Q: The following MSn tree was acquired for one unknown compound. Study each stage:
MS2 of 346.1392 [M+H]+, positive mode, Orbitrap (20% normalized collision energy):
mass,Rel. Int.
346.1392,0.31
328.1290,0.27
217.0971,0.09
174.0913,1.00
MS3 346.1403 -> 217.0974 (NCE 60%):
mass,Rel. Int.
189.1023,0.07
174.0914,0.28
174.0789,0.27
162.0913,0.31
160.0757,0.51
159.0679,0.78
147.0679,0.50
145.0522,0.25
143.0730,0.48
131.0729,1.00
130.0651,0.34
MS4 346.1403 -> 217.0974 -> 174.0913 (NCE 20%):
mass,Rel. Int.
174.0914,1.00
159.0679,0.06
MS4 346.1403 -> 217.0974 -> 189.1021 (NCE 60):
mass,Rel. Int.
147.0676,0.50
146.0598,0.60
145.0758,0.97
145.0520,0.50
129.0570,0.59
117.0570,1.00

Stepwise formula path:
C17H20N3O5+ -(C5H7NO3)-> C12H13N2O2+ -(CHNO)-> C11H12NO+
C17H20N3O5+ -(C5H7NO3)-> C12H13N2O2+ -(CO)-> C11H13N2O+
- Determine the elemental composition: C17H19N3O5
- Which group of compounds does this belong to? Organoheterocyclic compounds / Azolidines
- Translate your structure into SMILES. COc1ccc2[nH]cc(CCN3C(=O)NC(CCC(=O)O)C3=O)c2c1
- What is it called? (S)-3-(1-(2-(5-methoxy-1H-indol-3-yl)ethyl)-2,5-dioxoimidazolidin-4-yl)propanoic acid
